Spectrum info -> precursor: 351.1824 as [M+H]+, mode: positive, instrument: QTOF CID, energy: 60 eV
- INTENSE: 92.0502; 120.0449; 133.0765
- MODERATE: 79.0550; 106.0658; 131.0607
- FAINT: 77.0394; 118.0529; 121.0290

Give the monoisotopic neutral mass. 350.1743. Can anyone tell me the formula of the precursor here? C20H23N4O2+. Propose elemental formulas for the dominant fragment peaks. 133.0765 C8H9N2+, 120.0449 C7H6NO+, 92.0502 C6H6N+. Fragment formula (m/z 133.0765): C8H9N2+. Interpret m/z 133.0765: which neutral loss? C12H14N2O2. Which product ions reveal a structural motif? 77.0394 = phenyl. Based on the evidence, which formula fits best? C20H22N4O2. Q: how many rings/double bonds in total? 12. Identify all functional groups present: amide, benzene ring, pyrrolidine, pyrimidine. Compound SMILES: O=C(Nc1ccc(C(=O)N2CCCC2)cc1)C1CCc2ncncc2C1. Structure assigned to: N-[4-(pyrrolidine-1-carbonyl)phenyl]-5,6,7,8-tetrahydroquinazoline-6-carboxamide.
